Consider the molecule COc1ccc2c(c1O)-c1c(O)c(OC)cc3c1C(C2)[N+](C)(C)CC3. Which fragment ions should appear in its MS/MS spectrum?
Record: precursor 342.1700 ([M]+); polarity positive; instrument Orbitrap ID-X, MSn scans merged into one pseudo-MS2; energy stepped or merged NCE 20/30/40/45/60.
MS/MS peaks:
**> 30 %** 58.065 [C3H8N+], 265.086 [C17H13O3+], 297.112 [C18H17O4+], 342.170 [C20H24NO4+]
**5–30 %** 191.085, 219.080 [C16H11O+], 237.091 [C16H13O2+], 282.089 [C17H14O4+]
